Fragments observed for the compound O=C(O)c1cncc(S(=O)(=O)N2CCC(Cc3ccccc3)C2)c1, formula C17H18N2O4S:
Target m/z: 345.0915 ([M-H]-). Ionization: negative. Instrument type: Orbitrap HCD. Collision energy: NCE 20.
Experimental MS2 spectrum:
TALL [above 30% of base peak]: 141.9963 301.1015 345.0918 | MEDIUM [5-30%]: 64.9697
